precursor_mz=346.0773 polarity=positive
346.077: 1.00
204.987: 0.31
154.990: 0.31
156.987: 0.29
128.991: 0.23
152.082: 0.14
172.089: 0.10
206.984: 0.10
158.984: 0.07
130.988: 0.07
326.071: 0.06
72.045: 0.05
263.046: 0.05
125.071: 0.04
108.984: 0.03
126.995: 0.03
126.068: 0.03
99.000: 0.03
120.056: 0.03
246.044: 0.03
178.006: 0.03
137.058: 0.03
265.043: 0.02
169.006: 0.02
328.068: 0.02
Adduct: [M+H]+
Formula: C14H14ClF2N3O3
Fragments: 326.071 C14H14ClFN3O3+; 204.987 C8H4ClF2O2+; 154.990 C7H4ClO2+; 152.082 C7H10N3O+; 128.991 C6H3ClF+; 126.995 C6H4ClO+; 125.071 C6H9N2O+; 108.984 C6H2Cl+
Smiles: COc1c(NC(=O)c2cc(Cl)ccc2OC(F)F)c(C)nn1C
Instrument: Bruker timsTOF Pro 2
Collision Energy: 20/40/60 eV combined
Ccs: 176.1
